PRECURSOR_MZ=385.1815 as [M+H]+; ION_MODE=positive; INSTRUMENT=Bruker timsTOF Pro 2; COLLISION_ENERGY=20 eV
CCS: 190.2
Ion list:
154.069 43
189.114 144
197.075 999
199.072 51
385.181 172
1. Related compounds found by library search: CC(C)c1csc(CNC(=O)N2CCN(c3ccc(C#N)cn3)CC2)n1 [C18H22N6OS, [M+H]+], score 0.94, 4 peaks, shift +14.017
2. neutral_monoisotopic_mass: 384.1732
3. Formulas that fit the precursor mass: C13H23F3N6O4 (+2.4 ppm), C19H24N6OS (+2.6 ppm), C14H30FN4O3PS (-4.7 ppm), C13H29FN6O2S2 (-9.2 ppm); 87 CHNOPSFCl formulas within 10 ppm
4. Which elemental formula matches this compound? C19H24N6OS
5. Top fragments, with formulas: 197.075 C9H13N2OS+, 189.114 C10H13N4+, 154.069 C8H12NS+
6. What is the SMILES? CC(C)(C)c1csc(CNC(=O)N2CCN(c3ccc(C#N)cn3)CC2)n1
7. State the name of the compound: N-[(4-tert-butyl-1,3-thiazol-2-yl)methyl]-4-(5-cyanopyridin-2-yl)piperazine-1-carboxamide
